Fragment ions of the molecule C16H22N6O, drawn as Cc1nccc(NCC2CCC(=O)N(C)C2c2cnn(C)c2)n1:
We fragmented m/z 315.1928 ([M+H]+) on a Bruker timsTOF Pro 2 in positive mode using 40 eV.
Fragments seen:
```
m/z 81.0455 (73) C4H5N2+,
m/z 93.0454 (30) C5H5N2+,
m/z 95.0613 (33) C5H7N2+,
m/z 121.0771 (142) C7H9N2+,
m/z 122.0720 (999) C6H8N3+,
m/z 133.0766 (169) C8H9N2+,
m/z 147.0919 (26) C9H11N2+,
m/z 163.0877 (49) C9H11N2O+,
m/z 175.0877 (32) C10H11N2O+,
m/z 194.1301 (102) C10H16N3O+
```
Collision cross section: 179.3
